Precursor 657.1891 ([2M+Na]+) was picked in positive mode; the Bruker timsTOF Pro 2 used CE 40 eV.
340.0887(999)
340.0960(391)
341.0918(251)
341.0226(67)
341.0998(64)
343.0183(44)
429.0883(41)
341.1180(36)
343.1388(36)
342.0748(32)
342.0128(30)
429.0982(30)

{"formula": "C16H16FN3OS", "fragments": "340.0887 C16H16FN3NaOS+", "smiles": "Cc1ccc(CNC(=O)c2cc3c(C)nn(C)c3s2)cc1F"}
